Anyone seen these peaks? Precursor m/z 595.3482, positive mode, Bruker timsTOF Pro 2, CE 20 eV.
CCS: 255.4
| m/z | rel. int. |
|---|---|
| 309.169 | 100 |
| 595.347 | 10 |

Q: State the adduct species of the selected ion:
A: [2M+Na]+
Q: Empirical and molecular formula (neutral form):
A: C16H22N4O
Q: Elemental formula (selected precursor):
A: C32H44N8NaO2+
Q: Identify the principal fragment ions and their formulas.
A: 309.169 C16H22N4NaO+
Q: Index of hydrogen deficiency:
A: 8
